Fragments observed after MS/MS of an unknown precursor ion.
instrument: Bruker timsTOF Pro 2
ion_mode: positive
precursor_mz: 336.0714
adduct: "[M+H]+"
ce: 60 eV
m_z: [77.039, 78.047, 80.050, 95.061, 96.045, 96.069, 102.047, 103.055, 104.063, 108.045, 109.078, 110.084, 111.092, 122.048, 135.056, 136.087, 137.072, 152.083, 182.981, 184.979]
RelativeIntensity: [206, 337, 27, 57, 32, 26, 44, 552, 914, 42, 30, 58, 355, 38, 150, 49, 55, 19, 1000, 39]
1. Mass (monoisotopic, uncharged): 335.0633
2. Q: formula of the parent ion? C15H19BrN3O+
3. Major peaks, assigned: 182.981 C8H8Br+; 111.092 C6H11N2+; 104.063 C8H8+; 103.055 C8H7+; 77.039 C6H5+
4. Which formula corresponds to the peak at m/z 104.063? C8H8+
5. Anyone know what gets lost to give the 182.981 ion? C7H11N3O
6. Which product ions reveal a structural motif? 77.039 = phenyl
7. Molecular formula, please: C15H18BrN3O
8. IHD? 8
9. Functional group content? amide, benzene ring, pyrazole, aryl bromide
10. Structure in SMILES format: n1c(C)c(C(=O)NCc2cccc(C)c2Br)c(C)n1C
11. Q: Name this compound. N-[(2-bromo-3-methylphenyl)methyl]-1,3,5-trimethyl-1H-pyrazole-4-carboxamide
